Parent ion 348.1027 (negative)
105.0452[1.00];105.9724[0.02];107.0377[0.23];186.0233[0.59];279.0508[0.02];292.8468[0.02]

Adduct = [M-H]-
Formula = C16H19N3O4S
Fragments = 186.0233 C7H8NO3S-; 107.0377 C6H5NO-; 105.0452 C6H5N2-
Groups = amide, methoxy, sulfonamide, benzene ring
Smiles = COc1ccc(S(=O)(=O)N2CC(NC(=O)c3cc[nH]c3C)C2)cc1
Name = N-[1-(4-methoxybenzenesulfonyl)azetidin-3-yl]-2-methyl-1H-pyrrole-3-carboxamide
Instrument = Bruker timsTOF Pro 2
Collision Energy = 40 eV
Ccs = 194.5
